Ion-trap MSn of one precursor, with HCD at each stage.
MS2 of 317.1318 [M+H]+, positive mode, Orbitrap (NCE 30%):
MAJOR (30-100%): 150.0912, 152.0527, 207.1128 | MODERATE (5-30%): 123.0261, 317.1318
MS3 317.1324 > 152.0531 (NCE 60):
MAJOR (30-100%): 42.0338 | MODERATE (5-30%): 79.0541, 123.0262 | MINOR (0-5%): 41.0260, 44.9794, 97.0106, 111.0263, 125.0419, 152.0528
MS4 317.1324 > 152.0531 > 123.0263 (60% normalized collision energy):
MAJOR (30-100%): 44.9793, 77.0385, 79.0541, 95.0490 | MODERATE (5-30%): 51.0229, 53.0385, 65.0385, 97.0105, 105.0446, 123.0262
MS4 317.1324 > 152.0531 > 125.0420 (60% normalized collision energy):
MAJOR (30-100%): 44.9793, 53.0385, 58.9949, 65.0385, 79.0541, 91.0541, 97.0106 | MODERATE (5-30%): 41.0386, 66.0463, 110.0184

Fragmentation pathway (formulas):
C17H21N2O2S+ -(C9H11NO2)-> C8H10NS+ -(CH3N)-> C7H7S+
C17H21N2O2S+ -(C9H11NO2)-> C8H10NS+ -(CHN)-> C7H9S+
Predicted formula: C17H20N2O2S. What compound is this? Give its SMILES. CCOc1ccc(NC(=O)CN2CCc3sccc3C2)cc1.
